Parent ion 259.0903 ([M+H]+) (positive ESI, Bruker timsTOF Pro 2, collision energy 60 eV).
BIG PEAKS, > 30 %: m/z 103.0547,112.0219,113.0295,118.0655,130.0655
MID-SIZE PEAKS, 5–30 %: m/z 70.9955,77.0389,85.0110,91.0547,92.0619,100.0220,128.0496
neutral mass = 258.0827
formula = C14H14N2OS
rdbe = 9
smiles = Cc1ncsc1CNC(=O)C1Cc2ccccc21
name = N-[(4-methyl-1,3-thiazol-5-yl)methyl]bicyclo[4.2.0]octa-1,3,5-triene-7-carboxamide
